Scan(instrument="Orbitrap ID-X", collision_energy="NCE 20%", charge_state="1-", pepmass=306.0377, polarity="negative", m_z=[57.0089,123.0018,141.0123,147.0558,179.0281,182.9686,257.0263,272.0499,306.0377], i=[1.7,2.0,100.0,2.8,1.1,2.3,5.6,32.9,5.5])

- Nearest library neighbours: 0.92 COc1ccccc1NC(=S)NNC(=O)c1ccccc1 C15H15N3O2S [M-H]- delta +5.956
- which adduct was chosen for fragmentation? [M-H]-
- Which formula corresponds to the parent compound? C13H13N3O2S2
- MS2 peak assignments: 141.0123 C5H5N2OS-
- Does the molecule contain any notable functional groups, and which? amide, methoxy, aniline nitrogen, benzene ring, thiophene
- Predicted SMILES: COc1ccc(NC(=S)NNC(=O)c2cccs2)cc1
